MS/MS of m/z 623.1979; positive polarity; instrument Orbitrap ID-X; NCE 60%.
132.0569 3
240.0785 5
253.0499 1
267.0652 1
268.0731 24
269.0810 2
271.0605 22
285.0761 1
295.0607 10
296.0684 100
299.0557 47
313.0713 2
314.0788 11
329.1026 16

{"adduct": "[M+H]+", "formula": "C29H34O15", "precursor_ion": "C29H35O15+", "fragments": "329.1026 C18H17O6+, 314.0788 C17H14O6+, 296.0684 C17H12O5+, 295.0607 C17H11O5+, 268.0731 C16H12O4+", "rdbe": "13", "class": "Isoflavonoids / Isoflavonoid O-glycosides", "smiles": "COc1ccc(-c2coc3c(OC)c(OC)cc(OC4OC(CO)C(O)C(O)C4OC4OCC(O)C(O)C4O)c3c2=O)cc1"}
